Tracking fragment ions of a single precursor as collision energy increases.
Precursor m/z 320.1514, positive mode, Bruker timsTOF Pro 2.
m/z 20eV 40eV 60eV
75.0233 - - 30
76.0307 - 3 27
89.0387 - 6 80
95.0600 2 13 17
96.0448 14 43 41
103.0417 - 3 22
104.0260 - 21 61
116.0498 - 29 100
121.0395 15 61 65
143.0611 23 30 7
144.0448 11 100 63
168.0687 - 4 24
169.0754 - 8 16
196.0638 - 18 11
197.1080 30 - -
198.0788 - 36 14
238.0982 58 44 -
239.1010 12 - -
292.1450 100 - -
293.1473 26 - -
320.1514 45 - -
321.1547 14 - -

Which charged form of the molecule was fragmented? [M+H]+
Which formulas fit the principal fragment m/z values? 197.1080 C13H13N2+; 169.0754 C11H9N2+; 168.0687 C11H8N2+; 144.0448 C9H6NO+; 143.0611 C9H7N2+; 121.0395 C6H5N2O+; 116.0498 C8H6N+; 103.0417 C7H5N+
Top-ranked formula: C18H17N5O
SMILES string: c1cc(C(=O)N(CC2CC2)c2cccnc2)ccc1-n1ccnn1
